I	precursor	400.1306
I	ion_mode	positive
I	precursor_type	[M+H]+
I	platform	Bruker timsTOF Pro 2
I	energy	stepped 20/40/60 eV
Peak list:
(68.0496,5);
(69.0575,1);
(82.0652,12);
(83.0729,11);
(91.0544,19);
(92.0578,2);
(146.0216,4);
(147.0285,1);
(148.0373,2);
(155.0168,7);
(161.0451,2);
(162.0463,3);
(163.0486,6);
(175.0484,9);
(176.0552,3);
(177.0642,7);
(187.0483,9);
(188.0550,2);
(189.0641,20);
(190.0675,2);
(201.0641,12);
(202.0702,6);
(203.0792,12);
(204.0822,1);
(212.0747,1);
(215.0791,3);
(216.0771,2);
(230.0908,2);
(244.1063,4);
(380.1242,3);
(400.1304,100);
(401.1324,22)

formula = C18H20F3N3O2S
smiles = Cc1ccc(S(=O)(=O)N2CCCN(c3ccc(C(F)(F)F)cn3)CC2)cc1
